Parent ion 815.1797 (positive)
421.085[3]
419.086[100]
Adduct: [2M+Na]+
Neutral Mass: 396.0966
Formula: C21H20N2O2S2
Precursor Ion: C42H40N4NaO4S4+
Instrument: Bruker timsTOF Pro 2
Collision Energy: 40 eV
Ccs: 273.9
